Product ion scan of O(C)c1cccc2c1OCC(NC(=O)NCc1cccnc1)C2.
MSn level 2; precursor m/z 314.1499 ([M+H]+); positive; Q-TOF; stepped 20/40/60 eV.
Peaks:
92.0510:9 93.0581:20 103.0550:12 135.0573:92 137.0605:15 163.0761:22 180.1027:13 314.1507:100
